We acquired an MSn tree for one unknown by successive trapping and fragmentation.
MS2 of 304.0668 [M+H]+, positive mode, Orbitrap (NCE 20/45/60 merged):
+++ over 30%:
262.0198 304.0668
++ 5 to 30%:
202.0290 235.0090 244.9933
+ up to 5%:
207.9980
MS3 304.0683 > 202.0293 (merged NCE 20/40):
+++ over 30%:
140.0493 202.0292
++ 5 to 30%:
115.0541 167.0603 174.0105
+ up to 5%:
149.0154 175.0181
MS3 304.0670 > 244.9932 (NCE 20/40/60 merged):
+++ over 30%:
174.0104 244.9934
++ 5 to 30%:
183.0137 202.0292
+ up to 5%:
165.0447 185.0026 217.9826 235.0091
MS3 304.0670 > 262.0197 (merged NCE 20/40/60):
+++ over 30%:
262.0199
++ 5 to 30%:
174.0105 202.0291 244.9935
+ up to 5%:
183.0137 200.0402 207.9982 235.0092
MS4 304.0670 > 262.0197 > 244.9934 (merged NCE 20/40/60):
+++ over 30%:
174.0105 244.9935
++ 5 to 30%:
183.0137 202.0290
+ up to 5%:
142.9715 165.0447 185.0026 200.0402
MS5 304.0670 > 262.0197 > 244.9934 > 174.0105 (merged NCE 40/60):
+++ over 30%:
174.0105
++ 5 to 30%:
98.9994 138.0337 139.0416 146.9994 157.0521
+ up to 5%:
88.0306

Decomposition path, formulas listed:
C15H15ClN3S+ -(C3H9N)-> C12H6ClN2S+
C15H15ClN3S+ -(C3H6)-> C12H9ClN3S+ -(H3N)-> C12H6ClN2S+
formula: C15H14ClN3S
name: N-[6-(4-chlorophenyl)thieno[3,2-d]pyrimidin-4-yl]-N-isopropylamine
smiles: CC(C)Nc1ncnc2cc(-c3ccc(Cl)cc3)sc12
